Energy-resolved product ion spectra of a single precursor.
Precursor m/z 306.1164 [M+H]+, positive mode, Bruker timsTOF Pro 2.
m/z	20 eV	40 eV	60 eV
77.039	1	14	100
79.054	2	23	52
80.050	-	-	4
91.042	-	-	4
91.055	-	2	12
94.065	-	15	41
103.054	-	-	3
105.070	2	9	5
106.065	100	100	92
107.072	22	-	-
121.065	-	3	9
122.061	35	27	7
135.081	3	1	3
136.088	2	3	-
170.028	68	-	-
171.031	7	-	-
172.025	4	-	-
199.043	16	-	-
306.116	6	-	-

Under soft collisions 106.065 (C7H8N+) leads; under hard collisions 77.039 (C6H5+) leads.
formula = C16H19NO3S
smiles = COc1cc(C)c(C)cc1S(=O)(=O)Nc1ccc(C)cc1
